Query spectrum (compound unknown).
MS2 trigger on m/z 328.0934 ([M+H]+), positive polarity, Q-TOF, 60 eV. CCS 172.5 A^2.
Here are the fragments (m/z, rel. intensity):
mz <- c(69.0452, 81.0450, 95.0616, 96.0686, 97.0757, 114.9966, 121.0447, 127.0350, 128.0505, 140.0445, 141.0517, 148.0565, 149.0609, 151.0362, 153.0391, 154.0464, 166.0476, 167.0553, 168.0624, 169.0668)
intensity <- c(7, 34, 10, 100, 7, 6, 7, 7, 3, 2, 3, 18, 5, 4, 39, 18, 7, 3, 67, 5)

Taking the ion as [M+H]+, the neutral mass is 328.0934 - 1.0073 = 327.0861 Da.
Formula: C14H15F2N3O2S, +2.5 ppm, RDBE 8 (one of 70 candidates at 10 ppm).
Main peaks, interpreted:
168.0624 C9H8F2N+, loss of C5H8N2O2S
166.0476 C9H6F2N+, loss of C5H10N2O2S
96.0686 C5H8N2+, loss of C9H8F2NO2S
81.0450 C4H5N2+, loss of C10H11F2NO2S
69.0452 C3H5N2+, loss of C11H11F2NO2S
The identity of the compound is CCn1cc(S(=O)(=O)N2CCCc3cc(F)c(F)cc32)cn1, formula C14H15F2N3O2S.
